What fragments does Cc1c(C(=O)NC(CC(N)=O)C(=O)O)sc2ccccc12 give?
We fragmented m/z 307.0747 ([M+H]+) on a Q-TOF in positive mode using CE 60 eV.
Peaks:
• 68.980 [11%]
• 77.038 [7%] C6H5+
• 103.054 [21%]
• 115.054 [11%]
• 121.012 [3%]
• 147.027 [100%] C9H7S+
• 149.022 [6%]
• 175.022 [31%] C10H7OS+
CCS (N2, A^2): 169.0
